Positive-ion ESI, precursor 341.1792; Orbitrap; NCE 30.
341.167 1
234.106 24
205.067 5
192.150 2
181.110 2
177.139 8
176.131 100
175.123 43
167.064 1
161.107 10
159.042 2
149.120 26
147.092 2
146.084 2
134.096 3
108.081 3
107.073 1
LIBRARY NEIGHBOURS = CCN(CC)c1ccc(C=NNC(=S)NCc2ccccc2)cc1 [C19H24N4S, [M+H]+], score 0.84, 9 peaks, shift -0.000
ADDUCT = [M+H]+
FORMULA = C19H24N4S
FRAGMENTS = 176.131 C11H16N2+, 175.123 C11H15N2+, 149.120 C10H15N+
SMILES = CCN(CC)c1ccc(C=NNC(=S)Nc2cccc(C)c2)cc1
